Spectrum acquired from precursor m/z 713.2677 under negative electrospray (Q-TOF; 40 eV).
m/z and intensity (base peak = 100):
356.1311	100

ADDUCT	[2M-H]-
FORMULA	C20H20FNO4
